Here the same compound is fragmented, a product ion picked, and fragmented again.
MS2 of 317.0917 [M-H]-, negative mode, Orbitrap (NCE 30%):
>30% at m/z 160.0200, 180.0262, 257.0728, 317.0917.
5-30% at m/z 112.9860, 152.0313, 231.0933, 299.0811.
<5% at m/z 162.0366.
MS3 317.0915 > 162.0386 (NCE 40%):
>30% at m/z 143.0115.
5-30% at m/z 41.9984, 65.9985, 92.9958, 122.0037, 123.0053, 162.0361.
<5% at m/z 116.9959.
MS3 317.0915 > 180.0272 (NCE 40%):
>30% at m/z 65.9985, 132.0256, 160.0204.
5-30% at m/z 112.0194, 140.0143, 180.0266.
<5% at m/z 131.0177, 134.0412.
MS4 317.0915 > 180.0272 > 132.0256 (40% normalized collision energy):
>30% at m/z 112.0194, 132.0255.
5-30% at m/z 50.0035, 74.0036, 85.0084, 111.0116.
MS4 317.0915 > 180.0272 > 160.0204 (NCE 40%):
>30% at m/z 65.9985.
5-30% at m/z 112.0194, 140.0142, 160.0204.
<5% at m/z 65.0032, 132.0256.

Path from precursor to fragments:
C14H13F4N2O2- -(C5H9F2NO)-> C9H4F2NO- -(CHFO)-> C8H3FN-
C14H13F4N2O2- -(C5H9F2NO)-> C9H4F2NO- -(FH)-> C9H3FNO-
Q: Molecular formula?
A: C14H14F4N2O2
Q: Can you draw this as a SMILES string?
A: O=C1CCCC(C(=O)NCc2ccc(F)cc2C(F)(F)F)N1
